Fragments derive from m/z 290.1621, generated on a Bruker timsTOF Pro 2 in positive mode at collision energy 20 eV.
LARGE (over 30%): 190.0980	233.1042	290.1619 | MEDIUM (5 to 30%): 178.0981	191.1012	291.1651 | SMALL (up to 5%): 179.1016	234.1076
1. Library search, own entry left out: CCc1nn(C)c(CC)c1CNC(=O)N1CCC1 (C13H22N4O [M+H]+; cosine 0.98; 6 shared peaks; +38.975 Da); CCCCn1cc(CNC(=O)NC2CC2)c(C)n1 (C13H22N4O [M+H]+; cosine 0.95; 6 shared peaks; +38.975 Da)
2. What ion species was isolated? [M+H]+
3. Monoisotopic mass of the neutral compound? 289.1539
4. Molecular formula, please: C14H19N5O2
5. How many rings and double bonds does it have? 8
6. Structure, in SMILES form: n1c(C)c(CNC(=O)NC2CC2)c(C)c2c(=O)[nH]n(C)c12
7. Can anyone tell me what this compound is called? 3-cyclopropyl-1-({1,4,6-trimethyl-3-oxo-1H,2H,3H-pyrazolo[3,4-b]pyridin-5-yl}methyl)urea
